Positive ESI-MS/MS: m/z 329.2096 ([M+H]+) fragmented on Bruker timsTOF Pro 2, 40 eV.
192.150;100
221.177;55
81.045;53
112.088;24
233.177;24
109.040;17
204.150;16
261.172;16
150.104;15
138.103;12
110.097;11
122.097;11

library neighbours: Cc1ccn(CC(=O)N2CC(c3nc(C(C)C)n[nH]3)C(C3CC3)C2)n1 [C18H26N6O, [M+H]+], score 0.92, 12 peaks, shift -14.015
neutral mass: 328.2012
formula: C17H24N6O
smiles: CC(C)c1n[nH]c(C2CN(C(=O)Cn3cccn3)CC2C2CC2)n1
